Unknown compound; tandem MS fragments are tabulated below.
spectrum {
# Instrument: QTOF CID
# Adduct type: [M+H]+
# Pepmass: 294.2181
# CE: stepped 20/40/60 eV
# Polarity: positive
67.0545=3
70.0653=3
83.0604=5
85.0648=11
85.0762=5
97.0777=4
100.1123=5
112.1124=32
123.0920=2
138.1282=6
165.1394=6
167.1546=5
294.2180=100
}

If [M+H]+ is correct, the neutral compound is 294.2181 - 1.0073 = 293.2108 Da.
For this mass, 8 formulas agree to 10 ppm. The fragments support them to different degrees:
C9H27N9S -0.6 ppm, 68%
C16H27N3O2 +1.7 ppm, 95%
C9H24FN9O +7.0 ppm, 80%
C16H27N3O2 (+1.7 ppm, RDBE 5) gives the best fit to the product ions.
Interpretation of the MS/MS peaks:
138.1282 C9H16N+, loss of C7H12N2O2
112.1124 C7H14N+, loss of C9H14N2O2
100.1123 C6H14N+, loss of C10H14N2O2
85.0762 C4H9N2+, loss of C12H19NO2
85.0648 C5H9O+, loss of C11H19N3O
Structure: CC1CCN(CCCc2noc(C3CCC(C)O3)n2)CC1 (C16H27N3O2).
